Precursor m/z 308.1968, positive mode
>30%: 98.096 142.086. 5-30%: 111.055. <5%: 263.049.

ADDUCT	[M+H]+
FORMULA	C16H25N3O3
FRAGMENTS	142.086 C7H12NO2+; 111.055 C5H7N2O+; 98.096 C6H12N+
SMILES	Cc1ccc(OCC2CCN(C(=O)OC(C)(C)C)CC2)nn1
INSTRUMENT	Orbitrap ID-X
COLLISION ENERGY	20% (normalized)
